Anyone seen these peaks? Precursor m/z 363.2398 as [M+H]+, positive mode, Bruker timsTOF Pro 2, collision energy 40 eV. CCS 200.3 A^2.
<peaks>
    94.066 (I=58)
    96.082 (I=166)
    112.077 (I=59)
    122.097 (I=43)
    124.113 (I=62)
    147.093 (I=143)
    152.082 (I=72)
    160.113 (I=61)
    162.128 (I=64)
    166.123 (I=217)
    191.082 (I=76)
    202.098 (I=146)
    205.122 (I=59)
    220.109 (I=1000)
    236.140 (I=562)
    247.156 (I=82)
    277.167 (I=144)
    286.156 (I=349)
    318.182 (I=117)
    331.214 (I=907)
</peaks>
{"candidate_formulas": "C19H30N4O3 (+2.0 ppm), C17H32F2N4S (+2.6 ppm), C18H35ClN2O3 (-3.0 ppm), C15H26N10O (+9.4 ppm), C16H32ClFN6 (-9.9 ppm); 23 CHNOPSFCl formulas within 10 ppm", "formula": "C19H30N4O3", "fragments": "331.214 C18H27N4O2+; 286.156 C16H20N3O2+; 277.167 C14H21N4O2+; 236.140 C12H18N3O2+; 220.109 C11H14N3O2+; 202.098 C11H12N3O+; 166.123 C10H16NO+; 96.082 C6H10N+", "neutral_losses": "CH4O (methanol) to 331.214", "smiles": "COC(CN1CCC2(CC1)Cn1nc(C(=O)N(C)C)cc1CO2)C1CC1"}
